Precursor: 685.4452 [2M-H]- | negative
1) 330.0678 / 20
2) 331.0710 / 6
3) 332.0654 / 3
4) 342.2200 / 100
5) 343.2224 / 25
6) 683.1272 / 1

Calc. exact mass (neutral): 343.2260
What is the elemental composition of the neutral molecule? C20H29N3O2
What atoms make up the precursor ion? C40H57N6O4-
Peak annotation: 342.2200 C20H28N3O2-
Index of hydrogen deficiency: 8
MS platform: Bruker timsTOF Pro 2
CE: stepped 20/40/60 eV
Collision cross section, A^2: 255.3
